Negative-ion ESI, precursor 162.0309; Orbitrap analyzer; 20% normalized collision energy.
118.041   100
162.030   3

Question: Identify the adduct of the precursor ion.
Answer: [M-H]-
Question: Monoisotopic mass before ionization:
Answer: 163.0382
Question: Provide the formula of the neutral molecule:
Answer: C7H5N3O2
Question: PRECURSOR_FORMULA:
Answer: C7H4N3O2-
Question: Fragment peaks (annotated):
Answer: 118.041 C6H4N3-
Question: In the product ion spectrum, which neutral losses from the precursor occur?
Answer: CO2 (carbon dioxide) to 118.041
Question: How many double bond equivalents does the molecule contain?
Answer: 7
Question: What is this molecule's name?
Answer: [1,2,4]TRIAZOLO[4,3-A]PYRIDINE-5-CARBOXYLIC ACID
Question: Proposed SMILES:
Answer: O=C(O)c1cccc2nncn12
